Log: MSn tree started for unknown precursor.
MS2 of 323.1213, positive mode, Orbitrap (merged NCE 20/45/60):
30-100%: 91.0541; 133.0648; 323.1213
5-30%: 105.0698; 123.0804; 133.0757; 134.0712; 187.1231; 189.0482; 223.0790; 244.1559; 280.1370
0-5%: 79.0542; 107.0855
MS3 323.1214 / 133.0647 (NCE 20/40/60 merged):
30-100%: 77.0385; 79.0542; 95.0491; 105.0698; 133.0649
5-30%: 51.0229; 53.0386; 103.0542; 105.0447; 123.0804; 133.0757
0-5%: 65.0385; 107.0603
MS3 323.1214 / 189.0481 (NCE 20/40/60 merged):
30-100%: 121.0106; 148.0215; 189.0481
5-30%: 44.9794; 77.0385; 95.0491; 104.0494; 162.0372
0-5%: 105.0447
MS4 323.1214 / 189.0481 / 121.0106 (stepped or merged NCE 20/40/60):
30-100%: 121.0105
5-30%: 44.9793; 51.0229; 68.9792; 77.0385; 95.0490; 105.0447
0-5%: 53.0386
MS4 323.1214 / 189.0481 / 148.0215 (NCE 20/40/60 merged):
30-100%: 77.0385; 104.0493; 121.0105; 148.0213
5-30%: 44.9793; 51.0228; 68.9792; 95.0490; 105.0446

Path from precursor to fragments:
C19H19N2OS+, minus C10H10N2S gives C9H9O+
C19H19N2OS+, minus C9H10O gives C10H9N2S+, minus C2H3N gives C8H6NS+
Adduct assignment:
[M+H]+
So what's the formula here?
C19H18N2OS
Proposed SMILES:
Cc1nc(-c2ccc(NC(=O)c3ccc(C)c(C)c3)cc2)cs1
